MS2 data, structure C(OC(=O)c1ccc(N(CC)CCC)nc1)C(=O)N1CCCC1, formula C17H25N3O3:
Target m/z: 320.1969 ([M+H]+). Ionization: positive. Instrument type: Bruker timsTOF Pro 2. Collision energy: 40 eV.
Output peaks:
84.0812  101 <C5H10N+>
86.0966  28 <C5H12N+>
93.0450  25
94.0654  23 <C6H8N+>
121.0402  67
134.0844  28 <C8H10N2+>
147.0554  23 <C8H7N2O+>
149.0714  855 <C8H9N2O+>
163.0873  179 <C9H11N2O+>
167.0820  41 <C8H11N2O2+>
191.1184  999 <C11H15N2O+>
209.1288  45 <C11H17N2O2+>
CCS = 186.8
